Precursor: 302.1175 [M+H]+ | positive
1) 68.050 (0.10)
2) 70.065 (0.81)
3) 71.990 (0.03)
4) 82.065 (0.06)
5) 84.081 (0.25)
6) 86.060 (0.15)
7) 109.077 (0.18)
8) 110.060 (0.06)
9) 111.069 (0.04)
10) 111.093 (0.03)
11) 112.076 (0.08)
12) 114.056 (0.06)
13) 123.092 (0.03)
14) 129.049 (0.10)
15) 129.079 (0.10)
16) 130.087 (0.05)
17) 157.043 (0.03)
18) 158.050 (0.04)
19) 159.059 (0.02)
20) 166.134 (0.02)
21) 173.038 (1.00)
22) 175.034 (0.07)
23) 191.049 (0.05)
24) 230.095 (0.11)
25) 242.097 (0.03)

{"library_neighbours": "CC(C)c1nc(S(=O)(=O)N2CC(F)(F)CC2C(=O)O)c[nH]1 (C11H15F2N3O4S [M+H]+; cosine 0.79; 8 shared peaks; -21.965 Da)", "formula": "C12H19N3O4S", "precursor_ion": "C12H20N3O4S+", "smiles": "CC(C)c1ncc(S(=O)(=O)N(CCC(=O)O)C2CC2)[nH]1", "instrument": "Bruker timsTOF Pro 2", "collision_energy": "40 eV", "ccs": "164.3"}
